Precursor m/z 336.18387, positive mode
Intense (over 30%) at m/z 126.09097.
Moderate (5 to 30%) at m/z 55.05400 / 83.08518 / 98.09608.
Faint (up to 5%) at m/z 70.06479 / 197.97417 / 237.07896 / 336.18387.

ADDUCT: [M+H]+
CANDIDATE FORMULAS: C18H26ClN3O (+0.5 ppm), C13H23F2N5O3 (-0.9 ppm), C8H24ClF2N9O (+1.6 ppm), C16H30FNOS2 (+3.9 ppm); 14 CHNOPSFCl formulas within 5 ppm
FORMULA: C18H26ClN3O
SMILES: Cc1ccc(N2CCN(C(=O)N3CCCCCC3)CC2)cc1Cl
INSTRUMENT: Orbitrap ID-X
COLLISION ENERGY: NCE 30%
